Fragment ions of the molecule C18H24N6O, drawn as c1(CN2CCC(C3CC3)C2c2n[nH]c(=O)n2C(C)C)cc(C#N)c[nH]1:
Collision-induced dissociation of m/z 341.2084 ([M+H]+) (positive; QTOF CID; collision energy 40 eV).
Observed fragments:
strong (>30%): 105.045 110.097
medium (5-30%): 86.036 128.083
weak (<5%): 81.071 166.098 178.098 195.125
